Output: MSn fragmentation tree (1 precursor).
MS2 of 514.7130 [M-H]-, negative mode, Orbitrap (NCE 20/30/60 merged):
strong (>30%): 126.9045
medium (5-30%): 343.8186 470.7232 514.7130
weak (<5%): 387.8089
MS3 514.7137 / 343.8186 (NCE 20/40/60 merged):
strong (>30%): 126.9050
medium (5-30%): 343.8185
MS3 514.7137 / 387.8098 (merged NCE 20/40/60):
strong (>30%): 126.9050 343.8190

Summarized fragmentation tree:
C7H2I3O3-, minus CIO2 gives C6H2I2O-
C7H2I3O3-, minus I gives C7H2I2O3-
1. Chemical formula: C7H3I3O3
2. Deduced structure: O=C(O)c1c(I)cc(I)c(O)c1I
3. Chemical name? 3-Hydroxy-2,4,6-triiodobenzoic acid
